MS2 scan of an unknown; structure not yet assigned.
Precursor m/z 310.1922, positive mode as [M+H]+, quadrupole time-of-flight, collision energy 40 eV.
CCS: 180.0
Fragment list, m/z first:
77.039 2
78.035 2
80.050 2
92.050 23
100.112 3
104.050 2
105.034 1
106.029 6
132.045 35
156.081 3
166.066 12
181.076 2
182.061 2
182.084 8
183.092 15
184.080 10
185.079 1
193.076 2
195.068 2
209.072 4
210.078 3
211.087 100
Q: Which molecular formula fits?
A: C19H23N3O
Q: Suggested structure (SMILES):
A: CN(C(=O)c1ccccc1NCc1cccnc1)C1CCCC1
Q: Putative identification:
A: N-cyclopentyl-N-methyl-2-{[(pyridin-3-yl)methyl]amino}benzamide
